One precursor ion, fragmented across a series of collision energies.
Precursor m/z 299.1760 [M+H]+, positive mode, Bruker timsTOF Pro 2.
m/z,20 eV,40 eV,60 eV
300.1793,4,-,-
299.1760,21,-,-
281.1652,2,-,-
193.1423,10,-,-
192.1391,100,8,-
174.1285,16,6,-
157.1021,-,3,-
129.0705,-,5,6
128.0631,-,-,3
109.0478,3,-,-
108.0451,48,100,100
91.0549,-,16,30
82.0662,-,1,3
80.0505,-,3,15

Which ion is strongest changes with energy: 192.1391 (C12H18NO+) at the low end, 108.0451 (C6H6NO+) at the high end.
1. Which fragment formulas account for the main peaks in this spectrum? 192.1391 C12H18NO+; 174.1285 C12H16N+; 108.0451 C6H6NO+; 91.0549 C7H7+; 80.0505 C5H6N+
2. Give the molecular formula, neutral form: C18H22N2O2
3. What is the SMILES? Cc1[nH]ccc1C(=O)N1CCCC1(CO)Cc1ccccc1
